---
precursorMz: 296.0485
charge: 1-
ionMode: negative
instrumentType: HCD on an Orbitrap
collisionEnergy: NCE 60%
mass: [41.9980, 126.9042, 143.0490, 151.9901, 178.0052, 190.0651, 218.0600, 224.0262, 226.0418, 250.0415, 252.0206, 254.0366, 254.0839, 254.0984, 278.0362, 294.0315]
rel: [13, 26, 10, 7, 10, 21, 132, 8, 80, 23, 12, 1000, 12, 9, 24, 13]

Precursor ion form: [M-H]-
Formula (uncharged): C17H12ClNO2
Structure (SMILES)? c1(C(C)=O)c(-c2ccccc2)c2cc(Cl)ccc2[nH]c1=O
